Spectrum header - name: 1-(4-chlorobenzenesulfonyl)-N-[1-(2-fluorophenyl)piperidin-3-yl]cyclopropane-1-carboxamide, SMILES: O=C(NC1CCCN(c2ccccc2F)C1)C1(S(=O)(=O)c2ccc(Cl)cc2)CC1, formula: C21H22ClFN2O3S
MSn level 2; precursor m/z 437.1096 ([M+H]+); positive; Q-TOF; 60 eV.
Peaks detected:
178.103 100 C11H13FN+
176.087 16 C11H11FN+
150.072 58 C9H9FN+
148.056 15 C9H7FN+
138.995 24
136.056 41 C8H7FN+
124.056 42 C7H7FN+
122.097 9 C8H12N+
122.040 94 C7H5FN+
111.000 10 C6H4Cl+
109.045 8 C7H6F+
95.030 11 C6H4F+
Ion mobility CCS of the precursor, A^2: 204.0
